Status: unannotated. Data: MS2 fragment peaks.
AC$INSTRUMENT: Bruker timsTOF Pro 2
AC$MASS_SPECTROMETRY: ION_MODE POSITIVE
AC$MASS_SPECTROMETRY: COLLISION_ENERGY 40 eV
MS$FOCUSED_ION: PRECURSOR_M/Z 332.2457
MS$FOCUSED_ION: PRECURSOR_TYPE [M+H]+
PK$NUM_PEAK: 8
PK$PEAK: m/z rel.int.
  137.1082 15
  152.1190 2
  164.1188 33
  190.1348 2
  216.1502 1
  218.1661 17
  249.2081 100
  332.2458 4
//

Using [M+H]+, the arithmetic 332.2457 - 1.0073 gives 331.2384 Da for M.
Got 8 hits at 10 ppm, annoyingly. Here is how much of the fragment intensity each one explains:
C15H30FN5O2 +0.2 ppm, 80%
C16H34N3O2P -1.3 ppm, 80%
C18H29N5O +3.7 ppm, 100%
On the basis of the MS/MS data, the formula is C18H29N5O (+3.7 ppm; 7 rings and double bonds).
Breaking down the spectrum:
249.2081 C14H25N4+, loss of C4H5NO
218.1661 C13H20N3+, loss of C5H10N2O
164.1188 C9H14N3+, loss of C9H16N2O
137.1082 C8H13N2+, loss of C10H17N3O
Proposed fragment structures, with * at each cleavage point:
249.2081 *N(C)C1CCN(c2cc(C)nc(C(C)C)n2)CC1
218.1661 *C1CCN(c2cc(C)nc(C(C)C)n2)CC1
137.1082 *c1cc(C)nc(C(C)C)n1
Verdict: 3-cyclopropyl-1-methyl-1-{1-[6-methyl-2-(propan-2-yl)pyrimidin-4-yl]piperidin-4-yl}urea, formula C18H29N5O, SMILES Cc1cc(N2CCC(N(C)C(=O)NC3CC3)CC2)nc(C(C)C)n1.
